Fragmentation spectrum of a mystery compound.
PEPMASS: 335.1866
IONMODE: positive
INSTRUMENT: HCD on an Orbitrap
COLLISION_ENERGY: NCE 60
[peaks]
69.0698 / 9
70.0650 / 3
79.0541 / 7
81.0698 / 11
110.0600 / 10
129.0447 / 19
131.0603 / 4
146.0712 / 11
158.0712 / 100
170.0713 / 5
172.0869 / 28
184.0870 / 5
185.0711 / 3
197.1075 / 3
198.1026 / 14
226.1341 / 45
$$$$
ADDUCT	[M+H]+
FORMULA	C20H22N4O
SMILES	Cc1cccnc1OCC1CCN(c2ncnc3ccccc23)CC1
NAME	4-(4-{[(3-methylpyridin-2-yl)oxy]methyl}piperidin-1-yl)quinazoline
